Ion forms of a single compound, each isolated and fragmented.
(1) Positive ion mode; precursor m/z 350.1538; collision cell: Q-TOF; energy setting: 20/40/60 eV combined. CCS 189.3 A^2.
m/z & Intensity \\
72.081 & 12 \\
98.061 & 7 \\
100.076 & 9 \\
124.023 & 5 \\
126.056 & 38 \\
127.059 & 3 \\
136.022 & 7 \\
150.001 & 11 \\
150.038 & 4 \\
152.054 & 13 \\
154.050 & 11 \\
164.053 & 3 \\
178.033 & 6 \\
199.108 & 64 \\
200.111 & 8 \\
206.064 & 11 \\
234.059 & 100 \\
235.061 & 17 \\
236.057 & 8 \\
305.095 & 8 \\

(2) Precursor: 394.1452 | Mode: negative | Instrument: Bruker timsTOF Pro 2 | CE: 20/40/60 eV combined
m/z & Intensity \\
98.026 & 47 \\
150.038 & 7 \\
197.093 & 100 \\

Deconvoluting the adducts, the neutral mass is 349.1465 from 350.1538 as [M+H]+; 349.1470 from 394.1452 as [M+HCOO]-.
Q: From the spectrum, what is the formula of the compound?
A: C17H23N3O3S
Q: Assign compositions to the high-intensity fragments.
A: from the [M+HCOO]- precursor, 197.093 C9H13N2O3-; 150.038 C8H8NS-; 98.026 C4H4NO2-
Q: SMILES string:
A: CCNC(=O)C(C)NC(=O)CCC(=O)N1CCSc2ccccc21
Q: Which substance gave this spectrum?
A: 4-(3,4-dihydro-2H-1,4-benzothiazin-4-yl)-N-[1-(ethylcarbamoyl)ethyl]-4-oxobutanamide
